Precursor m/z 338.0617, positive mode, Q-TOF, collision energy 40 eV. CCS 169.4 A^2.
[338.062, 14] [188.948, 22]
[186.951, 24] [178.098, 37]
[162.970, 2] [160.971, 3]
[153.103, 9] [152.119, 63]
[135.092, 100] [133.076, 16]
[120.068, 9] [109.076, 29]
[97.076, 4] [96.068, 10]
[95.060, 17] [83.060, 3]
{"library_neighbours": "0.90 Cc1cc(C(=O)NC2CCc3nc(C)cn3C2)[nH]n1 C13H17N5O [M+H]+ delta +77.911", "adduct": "[M+H]+", "formula": "C13H16BrN5O", "smiles": "Cc1cn2c(n1)CCC(NC(=O)c1[nH]nc(C)c1Br)C2"}
